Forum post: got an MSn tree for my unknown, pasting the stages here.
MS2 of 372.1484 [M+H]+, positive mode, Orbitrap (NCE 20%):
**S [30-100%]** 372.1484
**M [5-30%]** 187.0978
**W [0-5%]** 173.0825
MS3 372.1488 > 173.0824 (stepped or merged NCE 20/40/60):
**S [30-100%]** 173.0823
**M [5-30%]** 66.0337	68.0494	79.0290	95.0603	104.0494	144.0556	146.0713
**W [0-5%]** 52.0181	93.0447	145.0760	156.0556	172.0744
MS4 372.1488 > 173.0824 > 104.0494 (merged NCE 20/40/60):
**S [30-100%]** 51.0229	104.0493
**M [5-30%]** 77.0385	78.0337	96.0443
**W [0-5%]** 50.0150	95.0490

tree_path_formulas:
C18H22N5O2S+ -(C9H13NO2S)-> C9H9N4+
Formula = C18H21N5O2S
Smiles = c1c(C)ccc(C)c1S(=O)(=O)NCCNc1ccc(-n2cccc2)nn1
